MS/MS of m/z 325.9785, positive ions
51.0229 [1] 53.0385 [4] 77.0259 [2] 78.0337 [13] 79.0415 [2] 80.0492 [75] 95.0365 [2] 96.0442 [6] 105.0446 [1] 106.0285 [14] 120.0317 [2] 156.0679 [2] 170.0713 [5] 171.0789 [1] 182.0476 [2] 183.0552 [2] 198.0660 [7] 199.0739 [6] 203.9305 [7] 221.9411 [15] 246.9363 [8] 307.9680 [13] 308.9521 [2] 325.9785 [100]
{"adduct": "[M+H]+", "neutral_mass": "324.9712", "formula": "C11H8IN3O", "fragments": "307.9680 C11H7IN3+; 246.9363 C6H4IN2O+; 106.0285 C6H4NO+; 80.0492 C5H6N+; 78.0337 C5H4N+", "neutral_losses": "H2O (water) to 307.9680", "smiles": "O=C(Nc1ccc(I)cn1)c1cccnc1", "instrument": "Orbitrap ID-X", "collision_energy": "NCE 20/45/60 merged"}
